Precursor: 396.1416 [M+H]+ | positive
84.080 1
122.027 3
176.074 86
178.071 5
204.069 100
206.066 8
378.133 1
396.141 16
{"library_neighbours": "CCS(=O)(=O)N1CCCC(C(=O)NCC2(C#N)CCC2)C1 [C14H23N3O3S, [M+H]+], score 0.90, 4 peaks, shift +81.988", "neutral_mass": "395.1337", "formula": "C18H25N3O3S2", "precursor_ion": "C18H26N3O3S2+", "smiles": "CCS(=O)(=O)N1CCCC(C(=O)Nc2sc3c(c2C#N)CCCCC3)C1", "instrument": "Bruker timsTOF Pro 2", "collision_energy": "20 eV", "ccs": "193.0"}
